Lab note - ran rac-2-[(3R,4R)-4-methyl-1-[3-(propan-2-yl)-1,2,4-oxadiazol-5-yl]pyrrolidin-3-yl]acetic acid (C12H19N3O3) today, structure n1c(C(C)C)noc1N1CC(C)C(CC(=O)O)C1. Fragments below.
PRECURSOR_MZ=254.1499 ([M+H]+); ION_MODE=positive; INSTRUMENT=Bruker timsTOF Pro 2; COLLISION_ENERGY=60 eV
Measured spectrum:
Small [below 5%]: 69.009, 81.035, 82.029, 84.081, 85.028, 86.060, 92.050, 94.041, 95.051, 123.045
Medium [5-30%]: 67.042, 71.050, 80.049, 81.059, 85.066, 91.055
Large [above 30% of base peak]: 77.040, 79.056, 81.071, 82.066
